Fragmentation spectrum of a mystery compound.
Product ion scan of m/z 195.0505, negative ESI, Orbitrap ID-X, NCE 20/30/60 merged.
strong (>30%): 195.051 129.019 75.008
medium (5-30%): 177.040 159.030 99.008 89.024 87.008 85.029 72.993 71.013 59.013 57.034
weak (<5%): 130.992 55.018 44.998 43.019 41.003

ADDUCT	[M-H]-
FRAGMENTS	129.019 C5H5O4-, 99.008 C4H3O3-, 87.008 C3H3O3-, 85.029 C4H5O2-, 75.008 C2H3O3-, 71.013 C3H3O2-, 59.013 C2H3O2-, 57.034 C3H5O-
FORMULA	C6H12O7
RDBE	1
CLASS	Carbohydrates and carbohydrate conjugates
SMILES	O=C(O)C(O)C(O)C(O)C(O)CO
NAME	gluconic acid
REPORTED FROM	Escherichia coli, Arabidopsis thaliana, Vicia faba and others
